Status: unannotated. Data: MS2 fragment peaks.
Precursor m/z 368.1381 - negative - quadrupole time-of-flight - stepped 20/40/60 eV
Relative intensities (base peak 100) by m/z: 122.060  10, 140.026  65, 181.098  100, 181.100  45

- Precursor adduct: [M+HCOO]-
- Determine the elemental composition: C16H22ClN3O2
- Which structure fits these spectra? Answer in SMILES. CNC(=O)C1CCCN1C(=O)CCNc1ccc(C)c(Cl)c1
